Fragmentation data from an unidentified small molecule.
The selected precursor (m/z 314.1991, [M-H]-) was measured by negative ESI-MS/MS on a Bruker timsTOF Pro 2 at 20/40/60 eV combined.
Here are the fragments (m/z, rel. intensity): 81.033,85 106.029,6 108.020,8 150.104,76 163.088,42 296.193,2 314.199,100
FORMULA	C17H25N5O
GROUPS	nitrile, urea, pyrazole
SMILES	CC(C1CC1)n1cc(NC(=O)NCC2CCC(C#N)CC2)cn1
